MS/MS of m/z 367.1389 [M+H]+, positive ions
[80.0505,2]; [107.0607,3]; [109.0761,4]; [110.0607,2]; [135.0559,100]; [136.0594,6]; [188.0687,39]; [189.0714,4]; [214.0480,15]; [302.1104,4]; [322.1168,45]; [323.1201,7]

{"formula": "C17H17F3N4O2", "groups": "amide; benzene ring; pyrazole; trifluoromethyl", "smiles": "CC(NC(=O)c1cnn2c1CCC2)(C(N)=O)c1cccc(C(F)(F)F)c1", "instrument": "Bruker timsTOF Pro 2", "collision_energy": "40 eV", "ccs": "258.1"}
